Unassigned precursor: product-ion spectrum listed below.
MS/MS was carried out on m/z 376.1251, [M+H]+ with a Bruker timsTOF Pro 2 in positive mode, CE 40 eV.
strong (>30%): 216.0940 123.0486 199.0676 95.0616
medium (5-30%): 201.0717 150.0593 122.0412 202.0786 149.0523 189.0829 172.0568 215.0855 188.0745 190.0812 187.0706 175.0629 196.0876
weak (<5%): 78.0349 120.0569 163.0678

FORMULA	C17H18FN5O2S
NAME	N-[5-cyclopropyl-3-(3-fluorophenyl)-1H-pyrazol-4-yl]-1-ethyl-1H-pyrazole-4-sulfonamide
SMILES	CCn1cc(S(=O)(=O)Nc2c(-c3cccc(F)c3)n[nH]c2C2CC2)cn1
